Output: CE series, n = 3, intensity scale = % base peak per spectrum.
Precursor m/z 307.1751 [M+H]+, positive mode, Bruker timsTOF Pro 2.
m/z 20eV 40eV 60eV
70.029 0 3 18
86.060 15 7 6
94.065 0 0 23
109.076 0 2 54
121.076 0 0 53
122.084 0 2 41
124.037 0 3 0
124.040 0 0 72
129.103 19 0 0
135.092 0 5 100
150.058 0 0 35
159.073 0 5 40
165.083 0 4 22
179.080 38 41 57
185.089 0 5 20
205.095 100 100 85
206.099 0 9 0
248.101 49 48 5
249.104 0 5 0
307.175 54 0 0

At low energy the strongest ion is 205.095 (C9H12F3N2+), but at high energy 135.092 (C8H11N2+) outgrows it.
{"formula": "C13H21F3N4O", "smiles": "CCN(C)C(=O)NC(C)c1c(C)nn(CC(F)(F)F)c1C"}
